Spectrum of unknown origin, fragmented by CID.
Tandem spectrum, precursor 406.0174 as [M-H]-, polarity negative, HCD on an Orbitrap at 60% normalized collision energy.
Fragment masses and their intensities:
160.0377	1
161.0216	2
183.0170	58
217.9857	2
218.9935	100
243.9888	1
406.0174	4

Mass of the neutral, [M-H]- basis: 406.0174 + 1.0073 = 407.0247 Da
Mass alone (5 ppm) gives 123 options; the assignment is C16H8ClF6N3O, error -3.3 ppm, RDBE 11.
My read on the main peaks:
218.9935 C8H3ClF3N2-, loss of C8H4F3NO
183.0170 C8H2F3N2-, loss of C8H5ClF3NO
Structural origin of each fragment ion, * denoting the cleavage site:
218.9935 *c1cc(Cl)cc2[nH]c(C(F)(F)F)nc12
183.0170 *c1cc(*)c2nc(C(F)(F)F)[nH]c2c1
Compound: O=C(Nc1ccc(C(F)(F)F)cc1)c1cc(Cl)cc2[nH]c(C(F)(F)F)nc12; Formula: C16H8ClF6N3O
